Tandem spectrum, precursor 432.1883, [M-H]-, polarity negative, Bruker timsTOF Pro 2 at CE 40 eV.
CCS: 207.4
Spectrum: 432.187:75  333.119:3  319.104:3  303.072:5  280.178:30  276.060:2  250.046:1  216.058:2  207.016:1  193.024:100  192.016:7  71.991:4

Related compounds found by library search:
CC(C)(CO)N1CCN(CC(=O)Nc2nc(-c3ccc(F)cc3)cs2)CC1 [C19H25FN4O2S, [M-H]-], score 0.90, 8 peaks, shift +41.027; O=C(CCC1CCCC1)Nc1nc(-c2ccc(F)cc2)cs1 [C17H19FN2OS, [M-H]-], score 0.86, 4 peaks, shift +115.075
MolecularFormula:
C21H28FN5O2S
Product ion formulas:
303.072 C14H12FN4OS-; 193.024 C9H6FN2S-; 192.016 C9H5FN2S-
DBE:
10
Name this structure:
2-[4-({[4-(4-fluorophenyl)-1,3-thiazol-2-yl]carbamoyl}methyl)piperazin-1-yl]-N-(2-methylpropyl)acetamide
Best-matching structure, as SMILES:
CC(C)CNC(=O)CN1CCN(CC(=O)Nc2nc(-c3ccc(F)cc3)cs2)CC1
